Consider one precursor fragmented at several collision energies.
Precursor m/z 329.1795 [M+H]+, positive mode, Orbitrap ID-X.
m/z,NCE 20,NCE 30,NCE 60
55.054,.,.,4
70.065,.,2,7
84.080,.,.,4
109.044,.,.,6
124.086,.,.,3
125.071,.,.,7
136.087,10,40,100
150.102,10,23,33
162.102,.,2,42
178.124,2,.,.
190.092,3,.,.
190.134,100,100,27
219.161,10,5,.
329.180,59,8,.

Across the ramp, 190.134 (C11H16N3+) is the base peak at the low end and 136.087 (C7H10N3+) at the high end.
{"fragments": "190.134 C11H16N3+, 162.102 C9H12N3+, 150.102 C8H12N3+, 136.087 C7H10N3+", "formula": "C18H24N4S", "smiles": "Cc1cc(C)nc(N2CCC(N3CCc4sccc4C3)CC2)n1"}
